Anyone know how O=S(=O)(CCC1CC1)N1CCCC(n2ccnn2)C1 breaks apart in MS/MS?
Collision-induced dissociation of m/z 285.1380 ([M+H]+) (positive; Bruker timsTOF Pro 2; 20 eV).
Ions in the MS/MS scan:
> 69.0704,4 (C5H9+)
> 82.0654,2 (C5H8N+)
> 84.0815,24 (C5H10N+)
> 130.0326,8 (C5H8NOS+)
> 146.0277,3 (C5H8NO2S+)
> 148.0431,23 (C5H10NO2S+)
> 152.1437,6
> 162.0590,9 (C6H12NO2S+)
> 216.1058,100 (C10H18NO2S+)
> 285.1384,10 (C12H21N4O2S+)
Ion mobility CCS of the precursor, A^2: 167.3
